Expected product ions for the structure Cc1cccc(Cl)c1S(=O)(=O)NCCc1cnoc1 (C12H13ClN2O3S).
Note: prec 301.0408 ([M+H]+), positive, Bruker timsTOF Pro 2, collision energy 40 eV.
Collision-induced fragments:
S above 30% of base peak: 125.016 | M 5-30%: 89.040 [C7H5+] 111.056 [C5H7N2O+] 95.062 [C5H7N2+] 99.001 83.061 [C4H7N2+] | W below 5%: 112.064 [C5H8N2O+] 141.011
